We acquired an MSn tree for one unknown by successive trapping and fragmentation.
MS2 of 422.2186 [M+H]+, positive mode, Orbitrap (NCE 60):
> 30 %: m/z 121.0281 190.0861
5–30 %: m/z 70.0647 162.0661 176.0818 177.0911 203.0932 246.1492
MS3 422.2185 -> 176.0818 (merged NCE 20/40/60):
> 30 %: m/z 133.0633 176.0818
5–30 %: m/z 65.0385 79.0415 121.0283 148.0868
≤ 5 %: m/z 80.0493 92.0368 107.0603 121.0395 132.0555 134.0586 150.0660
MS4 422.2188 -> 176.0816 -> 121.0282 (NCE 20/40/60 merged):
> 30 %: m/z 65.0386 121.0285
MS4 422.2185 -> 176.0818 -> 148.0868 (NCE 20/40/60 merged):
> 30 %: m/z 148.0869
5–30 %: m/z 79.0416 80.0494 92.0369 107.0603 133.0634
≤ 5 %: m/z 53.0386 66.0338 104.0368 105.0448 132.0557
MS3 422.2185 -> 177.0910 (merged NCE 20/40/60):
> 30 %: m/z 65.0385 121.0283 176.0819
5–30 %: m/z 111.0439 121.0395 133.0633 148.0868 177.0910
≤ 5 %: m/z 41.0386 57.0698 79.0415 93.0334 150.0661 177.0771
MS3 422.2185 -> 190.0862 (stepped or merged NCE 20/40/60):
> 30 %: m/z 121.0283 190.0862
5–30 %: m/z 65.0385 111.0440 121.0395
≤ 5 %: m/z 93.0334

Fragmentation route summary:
C23H28N5O3+ -(C12H15N5O)-> C11H13O2+
C23H28N5O3+ -(C12H16N4O)-> C11H12NO2+
Formula	C23H27N5O3
Smiles	CCCCOc1ccc(C(=O)N2CCN(c3nc4ccncc4n(C)c3=O)CC2)cc1
Name	2-[4-(4-BUTOXYBENZOYL)PIPERAZIN-1-YL]-4-METHYL-3H,4H-PYRIDO[3,4-B]PYRAZIN-3-ONE
